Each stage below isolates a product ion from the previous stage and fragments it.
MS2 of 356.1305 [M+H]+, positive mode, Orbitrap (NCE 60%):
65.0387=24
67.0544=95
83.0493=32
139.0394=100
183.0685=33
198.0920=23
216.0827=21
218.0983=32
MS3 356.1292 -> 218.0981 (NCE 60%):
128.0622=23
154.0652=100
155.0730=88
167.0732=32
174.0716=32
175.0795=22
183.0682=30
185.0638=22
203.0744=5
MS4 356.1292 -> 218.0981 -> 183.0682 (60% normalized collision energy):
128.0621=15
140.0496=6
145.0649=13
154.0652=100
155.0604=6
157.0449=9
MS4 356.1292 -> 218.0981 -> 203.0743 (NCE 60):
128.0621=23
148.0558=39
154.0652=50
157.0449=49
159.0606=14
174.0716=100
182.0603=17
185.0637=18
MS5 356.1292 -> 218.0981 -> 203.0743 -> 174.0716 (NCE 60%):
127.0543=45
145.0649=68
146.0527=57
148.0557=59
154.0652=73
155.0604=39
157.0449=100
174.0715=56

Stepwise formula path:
C20H19FNO4+ -(C7H6O3)-> C13H13FNO+ -(CH4F)-> C12H9NO+
C20H19FNO4+ -(C7H6O3)-> C13H13FNO+ -(CH3)-> C12H10FNO+ -(CHO)-> C11H9FN+
1. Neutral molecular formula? C20H18FNO4
2. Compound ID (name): Vidofludimus
3. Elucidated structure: COc1cccc(-c2ccc(NC(=O)C3=C(C(=O)O)CCC3)c(F)c2)c1
